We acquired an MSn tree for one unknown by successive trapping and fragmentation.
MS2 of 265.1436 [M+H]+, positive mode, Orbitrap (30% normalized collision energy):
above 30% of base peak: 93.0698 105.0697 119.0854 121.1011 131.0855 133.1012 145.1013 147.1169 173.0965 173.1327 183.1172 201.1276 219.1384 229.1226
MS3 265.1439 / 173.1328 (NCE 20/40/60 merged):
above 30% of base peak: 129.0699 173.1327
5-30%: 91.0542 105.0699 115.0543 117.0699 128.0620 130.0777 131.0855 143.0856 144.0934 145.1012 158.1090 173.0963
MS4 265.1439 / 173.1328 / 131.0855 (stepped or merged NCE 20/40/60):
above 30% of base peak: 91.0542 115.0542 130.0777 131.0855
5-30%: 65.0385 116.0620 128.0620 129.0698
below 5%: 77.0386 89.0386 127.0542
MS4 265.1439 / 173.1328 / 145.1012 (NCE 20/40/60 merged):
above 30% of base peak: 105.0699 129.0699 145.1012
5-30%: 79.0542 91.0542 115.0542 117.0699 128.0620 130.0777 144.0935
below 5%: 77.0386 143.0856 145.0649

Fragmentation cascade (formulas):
C15H21O4+, minus C2H4O4 gives C13H17+, minus C3H6 gives C10H11+
C15H21O4+, minus C2H4O4 gives C13H17+, minus C2H4 gives C11H13+
Top-ranked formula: C15H20O4
Predicted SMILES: C=C1C(=O)OCC1CC=C(C)CC1CC(C)C(=O)O1
Chemical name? (4R)-3-methylidene-4-[(E)-3-methyl-4-(4-methyl-5-oxooxolan-2-yl)but-2-enyl]oxolan-2-one
Producer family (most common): Asteraceae
